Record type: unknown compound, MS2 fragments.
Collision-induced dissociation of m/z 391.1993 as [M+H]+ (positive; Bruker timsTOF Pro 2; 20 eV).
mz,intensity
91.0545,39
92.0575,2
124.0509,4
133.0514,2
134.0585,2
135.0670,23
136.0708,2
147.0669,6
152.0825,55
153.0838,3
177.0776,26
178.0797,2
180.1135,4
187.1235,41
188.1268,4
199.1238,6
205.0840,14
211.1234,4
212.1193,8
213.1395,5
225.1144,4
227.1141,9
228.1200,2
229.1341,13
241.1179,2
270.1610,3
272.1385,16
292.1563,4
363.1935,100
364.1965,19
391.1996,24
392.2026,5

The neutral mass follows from [M+H]+ as 391.1993 - 1.0073 = 390.1920 Da.
Elemental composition C20H22N8O (+0.9 ppm, RDBE 14), picked from 82 formulas within 10 ppm.
Diagnostic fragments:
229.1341 C14H17N2O+, loss of C6H6N6
213.1395 C14H17N2+, loss of C6H6N6O
212.1193 C13H14N3+, loss of C7H9N5O
211.1234 C14H15N2+, loss of C6H8N6O
205.0840 C8H9N6O+, loss of C12H14N2
199.1238 C13H15N2+, loss of C7H8N6O
187.1235 C12H15N2+, loss of C8H8N6O
180.1135 C9H14N3O+, loss of C11H9N5
91.0545 C7H7+, loss of C13H16N8O; benzyl/tropylium
Everything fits 3-(1-benzyl-3,5-dimethyl-1H-pyrazol-4-yl)-4-{[1,2,3,4]tetrazolo[1,5-a]pyrazin-8-yl}morpholine, C20H22N8O, SMILES Cc1nn(Cc2ccccc2)c(C)c1C1COCCN1c1nccn2nnnc12.
